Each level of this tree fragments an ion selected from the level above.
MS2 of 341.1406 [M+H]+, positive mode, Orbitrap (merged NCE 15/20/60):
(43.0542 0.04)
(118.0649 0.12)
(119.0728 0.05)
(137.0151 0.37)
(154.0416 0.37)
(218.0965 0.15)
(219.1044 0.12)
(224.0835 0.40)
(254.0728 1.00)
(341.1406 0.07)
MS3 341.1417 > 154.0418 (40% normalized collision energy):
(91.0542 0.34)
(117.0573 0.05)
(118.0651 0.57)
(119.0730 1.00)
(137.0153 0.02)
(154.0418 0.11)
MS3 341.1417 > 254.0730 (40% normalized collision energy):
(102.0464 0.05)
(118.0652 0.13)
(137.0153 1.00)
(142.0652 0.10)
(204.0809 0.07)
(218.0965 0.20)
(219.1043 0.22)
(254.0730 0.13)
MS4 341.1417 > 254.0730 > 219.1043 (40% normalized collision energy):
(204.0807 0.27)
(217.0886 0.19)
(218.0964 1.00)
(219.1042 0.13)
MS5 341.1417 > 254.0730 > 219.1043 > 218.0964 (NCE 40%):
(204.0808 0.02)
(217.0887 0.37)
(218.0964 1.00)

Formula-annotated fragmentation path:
C20H22ClN2O+ -(C12H13NO)-> C8H9ClN+
C20H22ClN2O+ -(C4H9NO)-> C16H13ClN+ -(Cl)-> C16H13N+ -(H)-> C16H12N+
Formula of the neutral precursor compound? C20H21ClN2O
What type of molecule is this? Indoles
Proposed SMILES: c1(Cl)ccccc1C(CNC(=O)C(C)C)c1c[nH]c2ccccc12
